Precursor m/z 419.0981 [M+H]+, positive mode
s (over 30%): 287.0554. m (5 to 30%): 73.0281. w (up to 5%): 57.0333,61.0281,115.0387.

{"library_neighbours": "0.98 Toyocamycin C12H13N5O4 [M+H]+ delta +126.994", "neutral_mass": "418.0900", "candidate_formulas": "C9H20ClF4N6O4P (0.0 ppm), C10H20Cl2F4N6O3 (-0.4 ppm), C20H18O10 (+2.0 ppm), C11H24Cl2N8OS2 (+4.0 ppm), C13H21ClF2N4O5S (+4.5 ppm); 126 CHNOPSFCl formulas within 5 ppm", "formula": "C20H18O10", "precursor_ion": "C20H19O10+", "neutral_losses": "C5H8O4 (an anhydropentose) to 287.0554", "class": "Phenylpropanoids and polyketides > Flavonoids > Flavonoid glycosides", "smiles": "O=c1c(OC2OCC(O)C(O)C2O)c(-c2ccc(O)cc2)oc2cc(O)cc(O)c12", "reported_from": "Rosa gallica, Rosa chinensis", "instrument": "Orbitrap ID-X", "collision_energy": "NCE 15%"}
